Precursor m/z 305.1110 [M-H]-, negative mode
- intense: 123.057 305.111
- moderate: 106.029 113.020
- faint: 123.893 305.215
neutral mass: 306.1180
formula: C16H16F2N2O2
rdbe: 9
name: rac-2-(1-cyanocyclopropyl)-N-[(2R,3S)-2-(3,4-difluorophenyl)oxolan-3-yl]acetamide
smiles: N#CC1(CC(=O)NC2CCOC2c2ccc(F)c(F)c2)CC1
instrument: Bruker timsTOF Pro 2
collision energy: 20/40/60 eV combined
ccs: 178.7
